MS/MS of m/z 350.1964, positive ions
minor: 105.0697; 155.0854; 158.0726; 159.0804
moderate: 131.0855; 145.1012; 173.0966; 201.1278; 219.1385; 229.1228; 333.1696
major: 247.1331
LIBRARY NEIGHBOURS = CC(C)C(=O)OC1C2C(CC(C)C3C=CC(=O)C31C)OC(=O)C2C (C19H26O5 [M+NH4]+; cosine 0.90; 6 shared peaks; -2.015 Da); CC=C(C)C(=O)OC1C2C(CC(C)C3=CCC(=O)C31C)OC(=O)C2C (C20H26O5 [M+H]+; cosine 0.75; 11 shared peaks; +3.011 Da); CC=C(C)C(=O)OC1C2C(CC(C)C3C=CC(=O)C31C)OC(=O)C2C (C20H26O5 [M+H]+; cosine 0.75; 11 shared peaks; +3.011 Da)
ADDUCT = [M+NH4]+
NEUTRAL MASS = 332.1624
FORMULA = C19H24O5
CLASS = Prenol lipids / Terpene lactones
NP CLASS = Terpenoids / Sesquiterpenoids
SMILES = C=C(C)C(=O)OC1C2C(CC(C)C3C=CC(=O)C31C)OC(=O)C2C
NAME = Arnicolide D
MAIN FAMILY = Asteraceae
INSTRUMENT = Orbitrap ID-X
COLLISION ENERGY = merged NCE 15/20/60
